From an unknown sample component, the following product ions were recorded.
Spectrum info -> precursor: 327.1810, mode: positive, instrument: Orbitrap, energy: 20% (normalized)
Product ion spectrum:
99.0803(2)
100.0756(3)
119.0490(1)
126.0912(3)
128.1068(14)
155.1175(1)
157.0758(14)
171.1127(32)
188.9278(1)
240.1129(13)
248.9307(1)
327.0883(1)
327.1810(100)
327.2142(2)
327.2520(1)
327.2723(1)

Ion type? [M+H]+. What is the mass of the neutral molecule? 326.1743. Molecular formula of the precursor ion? C18H23N4O2+. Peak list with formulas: 240.1129 C14H14N3O+; 157.0758 C10H9N2+; 128.1068 C7H14NO+. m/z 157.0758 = C10H9N2+. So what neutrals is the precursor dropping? C4H9NO (morpholine) to 240.1129. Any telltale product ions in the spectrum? 100.0756 = methylene-morpholinium. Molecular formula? C18H22N4O2. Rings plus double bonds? 10. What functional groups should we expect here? tertiary amine, aniline nitrogen, nitrile, benzene ring, morpholine. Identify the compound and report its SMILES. N1(CCCNc2oc(-c3ccc(C)cc3)nc2C#N)CCOCC1.
